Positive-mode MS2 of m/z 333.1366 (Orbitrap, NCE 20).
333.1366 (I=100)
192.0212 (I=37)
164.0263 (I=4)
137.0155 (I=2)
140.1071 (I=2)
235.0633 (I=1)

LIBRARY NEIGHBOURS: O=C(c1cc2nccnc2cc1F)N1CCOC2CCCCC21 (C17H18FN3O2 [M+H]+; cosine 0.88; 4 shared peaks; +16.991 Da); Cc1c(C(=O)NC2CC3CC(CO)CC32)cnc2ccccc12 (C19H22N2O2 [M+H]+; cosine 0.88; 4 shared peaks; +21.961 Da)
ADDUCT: [M+H]+
CANDIDATE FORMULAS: C18H21ClN2O2 (+0.5 ppm), C14H22FN2O4P (-2.4 ppm), C10H19F3N4O5 (-4.3 ppm); 30 CHNOPSFCl formulas within 5 ppm
FORMULA: C18H21ClN2O2
FRAGMENTS: 192.0212 C10H7ClNO+; 164.0263 C9H7ClN+
SMILES: Clc1ccc(-c2nc(CN3CCOC4CCCCC43)co2)cc1
